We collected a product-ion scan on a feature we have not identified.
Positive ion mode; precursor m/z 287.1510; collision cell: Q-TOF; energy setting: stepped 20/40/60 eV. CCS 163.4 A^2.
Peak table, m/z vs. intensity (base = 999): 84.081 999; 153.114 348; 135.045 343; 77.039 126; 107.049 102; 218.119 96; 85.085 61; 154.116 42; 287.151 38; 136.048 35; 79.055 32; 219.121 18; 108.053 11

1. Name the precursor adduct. [M+H]+
2. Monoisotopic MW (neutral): 286.1430
3. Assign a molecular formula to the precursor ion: C15H19N4O2+
4. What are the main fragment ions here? 153.114 C7H13N4+; 135.045 C8H7O2+; 84.081 C5H10N+
5. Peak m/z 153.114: C7H13N4+
6. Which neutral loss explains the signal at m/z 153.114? C8H6O2
7. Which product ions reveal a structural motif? 84.081 = tetrahydropyridinium (piperidine type); 77.039 = phenyl
8. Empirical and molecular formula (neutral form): C15H18N4O2
9. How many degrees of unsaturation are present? 9
10. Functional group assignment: amide, phenol, benzene ring, piperidine
11. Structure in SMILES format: Cc1ccc(O)c(C(=O)N2CCCC(n3ccnn3)C2)c1
